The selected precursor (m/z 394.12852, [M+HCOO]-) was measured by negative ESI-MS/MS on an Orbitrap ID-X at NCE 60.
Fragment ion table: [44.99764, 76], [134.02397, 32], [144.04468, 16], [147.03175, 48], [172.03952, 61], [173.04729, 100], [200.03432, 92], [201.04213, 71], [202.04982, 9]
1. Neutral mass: 349.1314
2. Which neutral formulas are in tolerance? C16H28ClNOS2 (+0.7 ppm), C8H22Cl2FN9O (-1.5 ppm), C21H19NO4 (-3.1 ppm), C10H24FN3O7S (-4.5 ppm); 35 CHNOPSFCl formulas within 5 ppm
3. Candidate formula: C21H19NO4
4. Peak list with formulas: 202.04982 C11H8NO3-, 200.03432 C11H6NO3-, 173.04729 C10H7NO2-, 172.03952 C10H6NO2-, 144.04468 C9H6NO-, 134.02397 C7H4NO2-
5. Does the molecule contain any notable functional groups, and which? amide; ketone; benzene ring; furan
6. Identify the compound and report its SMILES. Cc1ccc(C(=O)C(C)Oc2cccc(NC(=O)c3ccco3)c2)cc1
7. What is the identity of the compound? N-{3-[1-methyl-2-(4-methylphenyl)-2-oxoethoxy]phenyl}-2-furamide
